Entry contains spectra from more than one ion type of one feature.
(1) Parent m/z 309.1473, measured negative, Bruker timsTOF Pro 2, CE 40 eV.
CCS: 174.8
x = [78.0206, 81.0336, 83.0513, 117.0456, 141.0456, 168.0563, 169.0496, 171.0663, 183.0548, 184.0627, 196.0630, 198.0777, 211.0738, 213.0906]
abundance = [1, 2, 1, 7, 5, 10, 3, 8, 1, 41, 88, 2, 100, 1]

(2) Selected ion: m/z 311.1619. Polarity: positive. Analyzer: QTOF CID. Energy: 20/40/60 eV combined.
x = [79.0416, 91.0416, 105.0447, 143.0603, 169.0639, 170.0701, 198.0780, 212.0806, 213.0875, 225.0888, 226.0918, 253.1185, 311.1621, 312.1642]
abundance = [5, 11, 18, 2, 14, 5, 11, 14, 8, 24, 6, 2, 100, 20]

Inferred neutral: 310.1546 from 309.1473 as [M-H]-; 310.1546 from 311.1619 as [M+H]+
{"formula": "C16H18N6O", "fragments": "from the [M+H]+ precursor, 225.0888 C11H9N6+, 213.0875 C10H9N6+, 198.0780 C10H8N5+, 79.0416 C5H5N+", "smiles": "C(CO)(CNc1ccc2nnc(-c3ccncc3)n2n1)C1CC1", "name": "2-cyclopropyl-3-{[3-(pyridin-4-yl)-[1,2,4]triazolo[4,3-b]pyridazin-6-yl]amino}propan-1-ol"}
